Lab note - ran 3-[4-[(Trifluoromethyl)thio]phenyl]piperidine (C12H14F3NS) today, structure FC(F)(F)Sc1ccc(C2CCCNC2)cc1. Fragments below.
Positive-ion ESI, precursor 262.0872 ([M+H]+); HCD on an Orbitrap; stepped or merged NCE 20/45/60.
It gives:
# Major (30-100%)
262.0871 191.0135
# Moderate (5-30%)
129.0696 122.0182 116.0617 144.0931
# Minor (0-5%)
70.0648 202.0683 217.0292
